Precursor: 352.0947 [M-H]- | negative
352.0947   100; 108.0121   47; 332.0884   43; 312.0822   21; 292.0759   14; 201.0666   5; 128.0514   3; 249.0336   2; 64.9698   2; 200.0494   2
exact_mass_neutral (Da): 353.1021
Elemental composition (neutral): C13H18F3N3O3S
Formula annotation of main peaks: 332.0884 C13H16F2N3O3S-, 312.0822 C13H15FN3O3S-, 292.0759 C13H14N3O3S-, 128.0514 C6H7FNO-, 108.0121 C2H6NO2S-
Can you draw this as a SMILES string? CCC(CC(F)(F)F)C(=O)Nc1ccc(S(=O)(=O)N(C)C)cn1
MS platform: Orbitrap ID-X
CE: NCE 20%
